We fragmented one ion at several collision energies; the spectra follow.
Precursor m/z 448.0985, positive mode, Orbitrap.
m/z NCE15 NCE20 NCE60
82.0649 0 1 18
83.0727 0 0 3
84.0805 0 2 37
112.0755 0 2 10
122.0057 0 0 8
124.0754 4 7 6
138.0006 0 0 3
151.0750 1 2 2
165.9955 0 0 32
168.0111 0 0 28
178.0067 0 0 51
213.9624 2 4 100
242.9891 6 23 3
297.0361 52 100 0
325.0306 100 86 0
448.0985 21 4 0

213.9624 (C7H4NO3S2+) becomes the base peak at high energy, while 325.0306 (C13H13N2O4S2+) holds that role at low energy.
Adduct: [M+H]+
Formula: C20H21N3O5S2
Smiles: COc1cccc(NC(=O)C2CCN(S(=O)(=O)c3ccc4[nH]c(=O)sc4c3)CC2)c1
